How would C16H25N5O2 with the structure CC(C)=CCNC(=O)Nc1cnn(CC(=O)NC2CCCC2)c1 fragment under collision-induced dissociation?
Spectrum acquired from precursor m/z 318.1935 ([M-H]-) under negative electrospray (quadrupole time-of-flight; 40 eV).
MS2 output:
81.0339 : 1.00 = C5H5O-
96.0571 : 0.54 = C4H6N3-
94.0426 : 0.47 = C4H4N3-
107.0132 : 0.42
207.1247 : 0.34 = C10H15N4O-
126.0921 : 0.26 = C7H12NO-
95.0255 : 0.20 = C4H3N2O-
122.0368 : 0.12 = C5H4N3O-
